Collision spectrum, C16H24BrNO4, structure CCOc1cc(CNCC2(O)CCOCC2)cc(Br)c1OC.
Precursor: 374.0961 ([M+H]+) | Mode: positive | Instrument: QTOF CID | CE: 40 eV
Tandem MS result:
[243.0024,1.00] [214.9708,0.88] [199.9478,0.06] [186.9765,0.04] [121.0292,0.04]
